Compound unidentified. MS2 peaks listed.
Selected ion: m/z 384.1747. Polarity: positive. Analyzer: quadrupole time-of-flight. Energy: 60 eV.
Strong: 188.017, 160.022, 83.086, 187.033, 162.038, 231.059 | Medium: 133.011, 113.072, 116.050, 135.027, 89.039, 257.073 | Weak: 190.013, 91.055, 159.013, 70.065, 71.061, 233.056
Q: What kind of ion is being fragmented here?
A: [M+H]+
Q: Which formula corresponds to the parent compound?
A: C21H25N3O2S
Q: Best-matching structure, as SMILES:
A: O=C(c1nc(-c2ccccc2)cs1)N1CCN(C(=O)C2CCCCC2)CC1
